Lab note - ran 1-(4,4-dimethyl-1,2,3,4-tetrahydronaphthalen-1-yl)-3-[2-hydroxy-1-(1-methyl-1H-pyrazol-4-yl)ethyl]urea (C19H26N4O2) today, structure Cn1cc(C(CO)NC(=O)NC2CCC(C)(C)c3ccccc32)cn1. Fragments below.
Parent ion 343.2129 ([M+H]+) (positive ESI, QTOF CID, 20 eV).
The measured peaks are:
strong (>30%): 125.071 [C6H9N2O+]
medium (5-30%): 83.061 [C4H7N2+] 159.117 [C12H15+] 343.213 [C19H27N4O2+] 219.150 [C13H19N2O+] 261.160 [C15H21N2O2+]
weak (<5%): 103.050 [C3H7N2O2+] 124.087 [C6H10N3+]
Collision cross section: 177.6
